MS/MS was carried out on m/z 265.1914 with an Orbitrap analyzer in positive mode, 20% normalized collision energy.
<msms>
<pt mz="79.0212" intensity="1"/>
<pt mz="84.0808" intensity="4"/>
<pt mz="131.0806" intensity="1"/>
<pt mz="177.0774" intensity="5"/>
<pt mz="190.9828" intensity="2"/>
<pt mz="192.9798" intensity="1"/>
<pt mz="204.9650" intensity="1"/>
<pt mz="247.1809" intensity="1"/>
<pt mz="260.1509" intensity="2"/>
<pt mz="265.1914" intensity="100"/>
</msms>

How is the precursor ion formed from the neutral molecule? [M+H]+. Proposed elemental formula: C15H24N2O2. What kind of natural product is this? Alkaloids > Lysine alkaloids. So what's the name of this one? Oxymatrine. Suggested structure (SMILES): O=C1CCCC2C3CCC[N+]4([O-])CCCC(CN12)C34. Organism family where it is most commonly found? Fabaceae.
